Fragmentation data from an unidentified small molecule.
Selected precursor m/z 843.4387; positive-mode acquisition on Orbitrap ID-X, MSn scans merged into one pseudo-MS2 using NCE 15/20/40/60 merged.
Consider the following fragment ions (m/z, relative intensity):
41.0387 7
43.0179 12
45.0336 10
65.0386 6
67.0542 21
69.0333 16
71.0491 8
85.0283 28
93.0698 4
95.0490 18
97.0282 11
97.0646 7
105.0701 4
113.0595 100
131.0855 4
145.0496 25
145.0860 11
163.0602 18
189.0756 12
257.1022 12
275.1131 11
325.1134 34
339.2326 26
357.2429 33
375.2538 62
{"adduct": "[M+H]+", "neutral_mass": "842.4300", "precursor_ion": "C42H67O17+", "fragments": "375.2538 C23H35O4+; 357.2429 C23H33O3+; 339.2326 C23H31O2+; 325.1134 C12H21O10+; 145.0496 C6H9O4+; 113.0595 C6H9O2+; 85.0283 C4H5O2+; 67.0542 C5H7+", "formula": "C42H66O17", "rdbe": "10", "class": "Steroid lactones", "np_class": "Terpenoids; Steroids", "groups": "lactone; alcohol; methoxy; glycoside; steroid-type tetracycle", "name": "Echujin", "smiles": "OC1C(CO)OC(OCC2OC(OC3C(C)OC(OC4CCC5(C)C(CCC6C5CCC5(C)C(C7=CC(=O)OC7)CCC65O)C4)CC3OC)C(O)C(O)C2O)C(O)C1O"}
